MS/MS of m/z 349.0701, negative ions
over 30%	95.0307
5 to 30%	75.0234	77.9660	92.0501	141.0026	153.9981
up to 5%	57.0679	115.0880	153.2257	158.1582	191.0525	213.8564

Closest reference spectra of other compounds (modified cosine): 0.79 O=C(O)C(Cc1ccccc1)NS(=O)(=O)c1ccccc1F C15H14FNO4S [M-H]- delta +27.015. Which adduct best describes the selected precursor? [M-H]-. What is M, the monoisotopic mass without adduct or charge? 350.0770. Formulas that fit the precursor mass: C13H19FN2O4S2 (+1.0 ppm), C24H14OS (+2.4 ppm), C13H19F5OS2 (-6.8 ppm), C15H17F3O4S (-7.4 ppm), C15H13F2N4O2P (+8.4 ppm); 125 CHNOPSFCl formulas within 10 ppm. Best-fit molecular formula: C13H19FN2O4S2. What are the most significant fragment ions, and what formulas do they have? 95.0307 C6H4F-; 92.0501 C6H6N-; 77.9660 NO2S-; 75.0234 C6H3-. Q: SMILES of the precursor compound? CS(=O)(=O)NCC1CCCCN1S(=O)(=O)c1ccccc1F. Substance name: N-{[1-(2-fluorobenzenesulfonyl)piperidin-2-yl]methyl}methanesulfonamide. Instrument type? Bruker timsTOF Pro 2. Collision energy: 60 eV. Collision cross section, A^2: 182.1.
